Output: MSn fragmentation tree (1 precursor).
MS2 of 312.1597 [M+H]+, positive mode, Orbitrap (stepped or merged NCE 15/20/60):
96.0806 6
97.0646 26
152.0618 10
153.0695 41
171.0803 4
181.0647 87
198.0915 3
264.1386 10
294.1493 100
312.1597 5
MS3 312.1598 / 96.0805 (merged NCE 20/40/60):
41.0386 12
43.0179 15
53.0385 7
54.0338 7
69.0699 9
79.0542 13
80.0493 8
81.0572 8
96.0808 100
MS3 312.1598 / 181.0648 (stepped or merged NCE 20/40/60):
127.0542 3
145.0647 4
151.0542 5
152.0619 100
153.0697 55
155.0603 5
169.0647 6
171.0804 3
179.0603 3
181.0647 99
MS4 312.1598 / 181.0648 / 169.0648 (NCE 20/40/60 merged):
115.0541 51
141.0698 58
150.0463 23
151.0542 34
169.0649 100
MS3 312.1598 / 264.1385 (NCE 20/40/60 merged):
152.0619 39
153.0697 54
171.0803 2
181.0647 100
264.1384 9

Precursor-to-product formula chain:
C19H22NO3+, minus C13H12O3 gives C6H10N+
C19H22NO3+, minus C6H13NO2 gives C13H9O+, minus C gives C12H9O+
C19H22NO3+, minus CH4O2 gives C18H18NO+
Question: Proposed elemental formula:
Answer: C19H21NO3
Question: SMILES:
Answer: O=C(NCC1(O)CCOCC1)c1ccc(-c2ccccc2)cc1
